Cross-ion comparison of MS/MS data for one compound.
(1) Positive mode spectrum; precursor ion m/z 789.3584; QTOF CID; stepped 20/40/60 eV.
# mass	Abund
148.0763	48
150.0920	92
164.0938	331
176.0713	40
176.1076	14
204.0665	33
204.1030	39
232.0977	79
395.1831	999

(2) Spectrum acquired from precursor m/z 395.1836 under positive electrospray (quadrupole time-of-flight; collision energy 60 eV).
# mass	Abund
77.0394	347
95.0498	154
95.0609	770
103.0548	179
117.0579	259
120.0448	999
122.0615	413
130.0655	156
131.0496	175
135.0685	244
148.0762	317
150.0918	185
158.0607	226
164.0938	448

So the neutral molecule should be 394.1756 from 789.3584 as [2M+H]+, 394.1763 from 395.1836 as [M+H]+.
Formula: C20H22N6O3
Fragments: from the [M+H]+ precursor, 164.0938 C7H10N5+; 122.0615 C7H8NO+; 120.0448 C7H6NO+; 95.0609 C5H7N2+; 77.0394 C6H5+
Name: 1-(2-ethoxyphenyl)-4-{3-[5-(ethylamino)pyrazin-2-yl]-1,2,4-oxadiazol-5-yl}pyrrolidin-2-one
Smiles: CCNc1cnc(-c2noc(C3CC(=O)N(c4ccccc4OCC)C3)n2)cn1
